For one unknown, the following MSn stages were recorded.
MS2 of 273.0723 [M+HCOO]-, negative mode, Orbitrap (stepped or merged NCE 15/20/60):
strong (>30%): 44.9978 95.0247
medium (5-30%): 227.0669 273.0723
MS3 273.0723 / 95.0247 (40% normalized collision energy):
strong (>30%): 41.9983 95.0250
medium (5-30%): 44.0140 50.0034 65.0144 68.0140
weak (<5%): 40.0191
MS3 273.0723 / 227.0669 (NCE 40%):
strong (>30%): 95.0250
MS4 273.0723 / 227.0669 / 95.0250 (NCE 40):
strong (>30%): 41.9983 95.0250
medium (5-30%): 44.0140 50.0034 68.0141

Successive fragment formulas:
C10H13N2O7-, minus C6H10O6 gives C4H3N2O-
C10H13N2O7-, minus CH2O2 gives C9H11N2O5-, minus C5H8O4 gives C4H3N2O-
FORMULA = C9H12N2O5
SMILES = O=c1ncccn1C1OC(CO)C(O)C1O
NAME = Zebularine
